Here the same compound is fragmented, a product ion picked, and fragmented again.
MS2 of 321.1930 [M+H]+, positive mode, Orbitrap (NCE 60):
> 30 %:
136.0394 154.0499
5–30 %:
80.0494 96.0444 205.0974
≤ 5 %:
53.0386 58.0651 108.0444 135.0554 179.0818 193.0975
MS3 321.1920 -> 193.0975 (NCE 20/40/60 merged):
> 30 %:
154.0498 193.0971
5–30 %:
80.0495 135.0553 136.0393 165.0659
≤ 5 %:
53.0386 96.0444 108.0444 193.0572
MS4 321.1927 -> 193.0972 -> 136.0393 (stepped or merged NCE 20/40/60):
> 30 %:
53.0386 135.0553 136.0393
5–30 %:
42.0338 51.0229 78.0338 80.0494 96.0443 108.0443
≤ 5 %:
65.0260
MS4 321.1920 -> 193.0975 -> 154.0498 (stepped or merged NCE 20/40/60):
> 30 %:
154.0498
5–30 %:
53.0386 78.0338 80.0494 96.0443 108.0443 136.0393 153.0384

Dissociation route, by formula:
C16H25N4O3+ -(C6H12N2O)-> C10H13N2O2+ -(C3H7N)-> C7H6NO2+
- Assigned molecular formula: C16H24N4O3
- Structure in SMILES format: c1(=O)c(C(=O)N2CCCN(CC(=O)NCC)CC2)cccn1C
